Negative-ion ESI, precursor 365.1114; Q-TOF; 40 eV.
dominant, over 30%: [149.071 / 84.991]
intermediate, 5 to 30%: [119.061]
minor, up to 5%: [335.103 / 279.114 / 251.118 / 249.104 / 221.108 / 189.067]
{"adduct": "[M-H]-", "neutral_mass": "366.1191", "precursor_ion": "C18H16F3N2O3-", "fragments": "149.071 C8H9N2O-; 119.061 C7H7N2-; 84.991 CF3O-", "formula": "C18H17F3N2O3", "rdbe": "10", "groups": "amide; benzene ring; pyridine; trifluoromethyl", "smiles": "O=C(CCc1ccccc1OC(F)(F)F)Nc1cnc2c(c1)COCC2", "name": "N-{5H,7H,8H-pyrano[4,3-b]pyridin-3-yl}-3-[2-(trifluoromethoxy)phenyl]propanamide"}
